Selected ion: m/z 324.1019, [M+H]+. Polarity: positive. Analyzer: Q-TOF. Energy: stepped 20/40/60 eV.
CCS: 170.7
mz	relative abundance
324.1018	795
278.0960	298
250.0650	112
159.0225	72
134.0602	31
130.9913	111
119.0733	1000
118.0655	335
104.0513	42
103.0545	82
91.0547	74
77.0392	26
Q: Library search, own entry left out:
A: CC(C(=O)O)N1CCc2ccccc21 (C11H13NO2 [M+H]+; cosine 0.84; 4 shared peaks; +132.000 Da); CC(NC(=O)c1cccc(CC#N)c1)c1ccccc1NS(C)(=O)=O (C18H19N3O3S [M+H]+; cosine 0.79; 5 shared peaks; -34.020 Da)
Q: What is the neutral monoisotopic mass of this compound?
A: 323.0940
Q: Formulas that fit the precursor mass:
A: C8H16F3N3O7 (+1.8 ppm), C14H17N3O4S (+2.0 ppm), C12H22NO5PS (-3.1 ppm), C10H21F3NO3PS (+4.4 ppm); 65 CHNOPSFCl formulas within 10 ppm
Q: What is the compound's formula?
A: C14H17N3O4S
Q: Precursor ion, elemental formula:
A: C14H18N3O4S+
Q: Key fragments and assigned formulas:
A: 278.0960 C13H16N3O2S+, 250.0650 C11H12N3O2S+, 159.0225 C5H7N2O2S+, 130.9913 C3H3N2O2S+, 119.0733 C8H9N+, 118.0655 C8H8N+, 103.0545 C8H7+, 91.0547 C7H7+
Q: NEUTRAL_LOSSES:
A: CH2O2 (formic acid (or H2O + CO)) to 278.0960
Q: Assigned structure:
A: CCn1nccc1S(=O)(=O)NC(Cc1ccccc1)C(=O)O
